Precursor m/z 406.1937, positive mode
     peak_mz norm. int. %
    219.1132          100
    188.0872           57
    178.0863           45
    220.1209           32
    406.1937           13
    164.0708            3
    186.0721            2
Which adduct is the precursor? [M+H]+
Monoisotopic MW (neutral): 405.1853
Which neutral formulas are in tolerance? C26H28ClNO (+1.2 ppm), C17H24FN9S (+1.2 ppm), C24H24FN3O2 (+2.9 ppm), C16H29ClFN7S (-3.3 ppm), C13H33Cl2N7OS (+4.9 ppm); 52 CHNOPSFCl formulas within 5 ppm
Anyone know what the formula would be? C24H24FN3O2
Fragment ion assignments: 220.1209 C12H16N2O2+; 219.1132 C12H15N2O2+; 188.0872 C12H11FN+; 178.0863 C10H12NO2+
Top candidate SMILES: Fc1ccc(-c2cncc(CN3CCN(c4cccc5c4OCCO5)CC3)c2)cc1
Annotated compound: Adoprazine
Which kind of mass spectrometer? Orbitrap ID-X
CE: NCE 30%
